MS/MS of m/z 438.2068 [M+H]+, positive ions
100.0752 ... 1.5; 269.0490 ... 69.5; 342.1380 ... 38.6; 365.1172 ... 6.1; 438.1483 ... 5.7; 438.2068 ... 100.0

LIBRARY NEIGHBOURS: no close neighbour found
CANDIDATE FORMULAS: C22H27N7OS (-0.6 ppm), C23H33Cl2N3O (-1.2 ppm), C21H31N3O5S (+2.5 ppm), C22H24FN7O2 (+4.5 ppm), C27H24FN5 (-4.7 ppm); 70 CHNOPSFCl formulas within 5 ppm
FORMULA: C22H27N7OS
FRAGMENTS: 365.1172 C18H17N6OS+; 342.1380 C17H20N5OS+; 269.0490 C13H9N4OS+
GROUPS: amide, thioether, benzene ring, pyrazole, pyrimidine
SMILES: CCN(CC)C(=O)CSc1nc2ccccc2c2nc(CCn3nc(C)cc3C)nn12
INSTRUMENT: Orbitrap ID-X
COLLISION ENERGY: NCE 20
